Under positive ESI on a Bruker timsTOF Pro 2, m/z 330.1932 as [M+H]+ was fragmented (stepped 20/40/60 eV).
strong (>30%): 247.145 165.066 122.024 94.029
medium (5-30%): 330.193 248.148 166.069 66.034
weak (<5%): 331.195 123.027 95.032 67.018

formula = C17H23N5O2
smiles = Cc1nncn1CCNC(=O)c1ccnc(OC2CCCCC2)c1
